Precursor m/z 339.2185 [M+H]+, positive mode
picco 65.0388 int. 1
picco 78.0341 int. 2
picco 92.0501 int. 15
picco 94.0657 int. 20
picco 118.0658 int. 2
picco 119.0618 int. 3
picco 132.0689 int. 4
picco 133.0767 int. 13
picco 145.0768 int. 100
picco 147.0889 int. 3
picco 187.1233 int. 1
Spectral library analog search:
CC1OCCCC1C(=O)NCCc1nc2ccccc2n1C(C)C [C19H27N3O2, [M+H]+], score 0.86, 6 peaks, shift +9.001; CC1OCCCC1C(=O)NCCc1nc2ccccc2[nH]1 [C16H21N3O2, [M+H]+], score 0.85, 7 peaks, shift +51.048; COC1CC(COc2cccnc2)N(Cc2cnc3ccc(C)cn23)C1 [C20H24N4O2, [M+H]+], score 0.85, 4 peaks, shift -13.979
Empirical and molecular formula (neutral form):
C20H26N4O
Precursor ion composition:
C20H27N4O+
Major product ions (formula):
145.0768 C9H9N2+, 133.0767 C8H9N2+, 132.0689 C8H8N2+, 94.0657 C6H8N+, 92.0501 C6H6N+
Compound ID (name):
N-{2-[1-(propan-2-yl)-1H-1,3-benzodiazol-2-yl]ethyl}-3-(1H-pyrrol-1-yl)butanamide
Identify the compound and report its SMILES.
CC(CC(=O)NCCc1nc2ccccc2n1C(C)C)n1cccc1
Instrument:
Bruker timsTOF Pro 2
CE:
60 eV
CCS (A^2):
177.8
